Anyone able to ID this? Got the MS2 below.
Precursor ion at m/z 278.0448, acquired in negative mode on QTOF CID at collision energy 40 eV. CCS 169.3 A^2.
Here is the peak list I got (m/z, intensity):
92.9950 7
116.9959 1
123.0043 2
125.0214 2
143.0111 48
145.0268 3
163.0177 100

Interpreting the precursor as [M-H]- gives M = 278.0448 + 1.0073, i.e. 279.0521 Da.
Taking C11H9F4NO3 from the 41 candidates at 10 ppm (+0.8 ppm error, RDBE 6).
Going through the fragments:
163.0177 C7H3F4-, loss of C4H5NO3
143.0111 C7H2F3-, loss of C4H6FNO3
Possible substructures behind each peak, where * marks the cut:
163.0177 *c1cc(F)cc(C(F)(F)F)c1
Pretty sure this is CC(NC(=O)c1cc(F)cc(C(F)(F)F)c1)C(=O)O - formula checks out as C11H9F4NO3.
